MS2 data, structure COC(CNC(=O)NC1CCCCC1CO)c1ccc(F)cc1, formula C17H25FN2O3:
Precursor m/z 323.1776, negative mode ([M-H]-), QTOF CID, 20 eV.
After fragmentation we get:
109.065 5 C7H9O-
128.106 3
135.044 3
136.057 100 C8H7FN-
154.087 25 C8H12NO2-
171.114 40 C8H15N2O2-
291.153 5 C16H20FN2O2-
323.180 22 C17H24FN2O3-
